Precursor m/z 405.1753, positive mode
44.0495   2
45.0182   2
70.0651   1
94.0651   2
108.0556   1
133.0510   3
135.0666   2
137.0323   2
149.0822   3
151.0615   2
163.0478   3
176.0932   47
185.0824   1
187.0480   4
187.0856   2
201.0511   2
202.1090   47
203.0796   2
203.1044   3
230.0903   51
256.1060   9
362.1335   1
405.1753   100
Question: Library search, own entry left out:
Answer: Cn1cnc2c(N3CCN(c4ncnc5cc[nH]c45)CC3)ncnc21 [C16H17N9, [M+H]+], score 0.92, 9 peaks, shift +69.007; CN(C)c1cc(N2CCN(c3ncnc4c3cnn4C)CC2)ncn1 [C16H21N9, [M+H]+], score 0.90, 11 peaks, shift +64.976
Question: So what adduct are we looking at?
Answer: [M+H]+
Question: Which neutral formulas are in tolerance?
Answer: C20H31ClFO3P (-0.8 ppm), C18H19F3N8 (-1.1 ppm), C12H27ClF2N8OS (-1.2 ppm), C21H29N2O2PS (-1.8 ppm), C15H25F5N4OS (+2.7 ppm); 63 CHNOPSFCl formulas within 5 ppm
Question: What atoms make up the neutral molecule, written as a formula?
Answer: C18H19F3N8
Question: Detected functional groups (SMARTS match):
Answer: piperazine, imidazole, pyrimidine, trifluoromethyl
Question: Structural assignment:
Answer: Cn1cnc2c(N3CCN(c4cc(C(F)(F)F)nc(C5CC5)n4)CC3)ncnc21
Question: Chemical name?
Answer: 6-{4-[2-cyclopropyl-6-(trifluoromethyl)pyrimidin-4-yl]piperazin-1-yl}-9-methyl-9H-purine
Question: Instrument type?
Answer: Orbitrap ID-X
Question: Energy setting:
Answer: NCE 20/45/60 merged
